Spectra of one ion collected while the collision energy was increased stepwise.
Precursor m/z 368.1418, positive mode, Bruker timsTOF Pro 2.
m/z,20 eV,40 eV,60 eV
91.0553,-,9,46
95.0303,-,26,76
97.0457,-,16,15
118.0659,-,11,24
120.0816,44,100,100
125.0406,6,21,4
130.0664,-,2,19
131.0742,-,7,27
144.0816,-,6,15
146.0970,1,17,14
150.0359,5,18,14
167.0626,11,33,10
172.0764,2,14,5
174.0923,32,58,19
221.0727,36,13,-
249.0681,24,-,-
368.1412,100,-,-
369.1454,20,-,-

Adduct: [M+H]+
Fragments: 249.0681 C12H10FN2O3+; 221.0727 C11H10FN2O2+; 167.0626 C8H8FN2O+; 146.0970 C10H12N+; 125.0406 C7H6FO+; 97.0457 C6H6F+; 95.0303 C6H4F+
Formula: C20H18FN3O3
Smiles: Cc1ccc(N2CC(c3nc(COc4cccc(F)c4)no3)CC2=O)cc1
